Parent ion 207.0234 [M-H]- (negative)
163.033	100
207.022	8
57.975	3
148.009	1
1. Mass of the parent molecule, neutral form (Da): 208.0306
2. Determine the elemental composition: C9H8N2O2S
3. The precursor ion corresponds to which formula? C9H7N2O2S-
4. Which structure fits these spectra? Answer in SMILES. c1(C)ncsc1-c1c[nH]cc1C(=O)O
5. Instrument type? Orbitrap ID-X
6. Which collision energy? NCE 20
